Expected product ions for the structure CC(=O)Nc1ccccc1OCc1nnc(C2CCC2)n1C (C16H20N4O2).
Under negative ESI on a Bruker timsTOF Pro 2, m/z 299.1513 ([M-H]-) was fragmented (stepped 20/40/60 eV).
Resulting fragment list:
- abundant [>30%]: 107.0377, 134.0246 [C7H4NO2-], 149.0484, 257.1412 [C14H17N4O-], 299.1520 [C16H19N4O2-]
- low abundance [<5%]: 229.1094 [C12H13N4O-]
CCS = 176.3
